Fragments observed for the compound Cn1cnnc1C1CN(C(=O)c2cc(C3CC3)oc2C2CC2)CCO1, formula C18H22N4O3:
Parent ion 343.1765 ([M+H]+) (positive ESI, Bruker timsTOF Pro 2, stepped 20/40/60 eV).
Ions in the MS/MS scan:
mass 77.040 rel_int 0.04 assignment C6H5+; mass 79.055 rel_int 0.04 assignment C6H7+; mass 91.055 rel_int 0.16 assignment C7H7+; mass 103.055 rel_int 0.03 assignment C8H7+; mass 105.071 rel_int 0.14 assignment C8H9+; mass 117.071 rel_int 0.03 assignment C9H9+; mass 119.086 rel_int 0.07 assignment C9H11+; mass 132.058 rel_int 0.02 assignment C7H6N3+; mass 147.081 rel_int 0.28 assignment C10H11O+; mass 175.077 rel_int 1.00 assignment C11H11O2+; mass 343.177 rel_int 0.41 assignment C18H23N4O3+
Collision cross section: 184.1
